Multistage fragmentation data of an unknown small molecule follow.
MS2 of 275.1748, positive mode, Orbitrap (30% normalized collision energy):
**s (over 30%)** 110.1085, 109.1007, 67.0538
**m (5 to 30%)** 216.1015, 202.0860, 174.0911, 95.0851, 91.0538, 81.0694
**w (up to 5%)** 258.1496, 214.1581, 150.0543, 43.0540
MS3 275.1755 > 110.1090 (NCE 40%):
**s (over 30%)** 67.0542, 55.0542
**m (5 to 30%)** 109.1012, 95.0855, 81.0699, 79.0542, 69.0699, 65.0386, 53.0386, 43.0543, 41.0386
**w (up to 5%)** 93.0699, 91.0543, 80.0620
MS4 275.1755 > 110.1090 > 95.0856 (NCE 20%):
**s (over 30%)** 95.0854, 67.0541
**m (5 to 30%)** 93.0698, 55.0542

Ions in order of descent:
C16H23N2O2+ -(C8H9N2O2)-> C8H14+ -(CH3)-> C7H11+
Question: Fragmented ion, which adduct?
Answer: [M+H]+
Question: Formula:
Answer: C16H22N2O2
Question: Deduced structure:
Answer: COc1cc(OC2C(C)(C)C(N)C2(C)C)ccc1C#N
